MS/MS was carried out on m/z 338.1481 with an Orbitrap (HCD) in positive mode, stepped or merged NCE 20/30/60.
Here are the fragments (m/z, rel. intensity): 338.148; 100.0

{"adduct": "[M+Na]+", "formula": "C17H21N3O3"}
